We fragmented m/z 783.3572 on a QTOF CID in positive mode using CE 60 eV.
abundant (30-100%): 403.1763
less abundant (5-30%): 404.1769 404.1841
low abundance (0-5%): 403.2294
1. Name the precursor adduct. [2M+Na]+
2. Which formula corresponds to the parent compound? C21H24N4O3
